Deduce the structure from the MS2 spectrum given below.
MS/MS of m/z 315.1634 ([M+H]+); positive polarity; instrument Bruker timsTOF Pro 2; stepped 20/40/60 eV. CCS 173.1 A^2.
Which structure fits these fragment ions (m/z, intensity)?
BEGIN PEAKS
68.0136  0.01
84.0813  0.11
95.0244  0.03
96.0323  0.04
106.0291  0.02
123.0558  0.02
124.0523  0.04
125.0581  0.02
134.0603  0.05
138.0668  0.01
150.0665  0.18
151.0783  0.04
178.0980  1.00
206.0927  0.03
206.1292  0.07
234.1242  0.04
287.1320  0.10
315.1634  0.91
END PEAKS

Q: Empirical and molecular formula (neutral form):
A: C14H20F2N4O2
Q: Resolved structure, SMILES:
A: C1(C(=O)NCC(F)F)CCCCN1c1cc(OCC)ncn1
Q: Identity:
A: (2S)-N-(2,2-difluoroethyl)-1-(6-ethoxypyrimidin-4-yl)piperidine-2-carboxamide
